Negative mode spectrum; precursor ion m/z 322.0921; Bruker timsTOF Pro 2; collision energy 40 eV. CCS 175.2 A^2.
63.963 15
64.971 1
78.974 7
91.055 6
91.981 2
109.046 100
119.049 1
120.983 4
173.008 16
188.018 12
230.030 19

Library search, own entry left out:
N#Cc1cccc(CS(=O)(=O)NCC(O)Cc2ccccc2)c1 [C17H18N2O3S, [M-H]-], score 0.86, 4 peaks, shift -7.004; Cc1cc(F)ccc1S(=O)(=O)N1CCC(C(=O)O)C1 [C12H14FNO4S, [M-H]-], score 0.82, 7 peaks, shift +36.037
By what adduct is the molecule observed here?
[M-H]-
Neutral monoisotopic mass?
323.0991
Formulas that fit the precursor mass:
C9H18N5O6P (-0.3 ppm), C7H20F2N5O3PS (+0.4 ppm), C16H18FNO3S (+0.7 ppm), C8H17ClF3N5O3 (+6.7 ppm), C16H15F2NO4 (+7.6 ppm); 53 CHNOPSFCl formulas within 10 ppm
Molecular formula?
C16H18FNO3S
Which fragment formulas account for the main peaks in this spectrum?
230.030 C9H9FNO3S-, 188.018 C7H7FNO2S-, 173.008 C7H6FO2S-, 109.046 C7H6F-, 63.963 O2S-
Common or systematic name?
1-(3-fluorophenyl)-N-(2-hydroxy-3-phenylpropyl)methanesulfonamide
Write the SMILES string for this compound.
O=S(=O)(Cc1cccc(F)c1)NCC(O)Cc1ccccc1
